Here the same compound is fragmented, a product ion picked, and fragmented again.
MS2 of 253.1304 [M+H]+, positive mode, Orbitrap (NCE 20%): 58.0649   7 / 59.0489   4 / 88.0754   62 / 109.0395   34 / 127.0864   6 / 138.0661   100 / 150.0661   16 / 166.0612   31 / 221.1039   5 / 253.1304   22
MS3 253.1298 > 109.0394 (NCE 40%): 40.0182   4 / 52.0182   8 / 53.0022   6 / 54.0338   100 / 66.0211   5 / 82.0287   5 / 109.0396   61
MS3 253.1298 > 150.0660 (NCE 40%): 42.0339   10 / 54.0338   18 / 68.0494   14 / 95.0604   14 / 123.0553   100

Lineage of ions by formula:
C11H17N4O3+ -(C6H12N2O2)-> C5H5N2O+
C11H17N4O3+ -(C4H9NO2)-> C7H8N3O+
{"formula": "C11H16N4O3", "name": "3-(2-methoxyethyl)-1-(1-methyl-1H-pyrazole-5-carbonyl)imidazolidin-4-one", "smiles": "COCCN1CN(C(=O)c2ccnn2C)CC1=O"}
